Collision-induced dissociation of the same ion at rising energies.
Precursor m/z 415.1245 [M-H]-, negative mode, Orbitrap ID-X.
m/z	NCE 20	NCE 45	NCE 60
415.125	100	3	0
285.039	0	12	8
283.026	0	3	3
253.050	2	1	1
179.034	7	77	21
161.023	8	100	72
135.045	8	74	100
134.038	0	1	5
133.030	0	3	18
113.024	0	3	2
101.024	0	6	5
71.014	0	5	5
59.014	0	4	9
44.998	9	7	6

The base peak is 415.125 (C18H23O11-) when the collision energy is low and 135.045 (C8H7O2-) when it is high.
FORMULA	C18H24O11
SMILES	O=C(C=Cc1ccc(O)c(O)c1)OCC(O)COC1OC(CO)C(O)C(O)C1O
NAME	Regaloside C
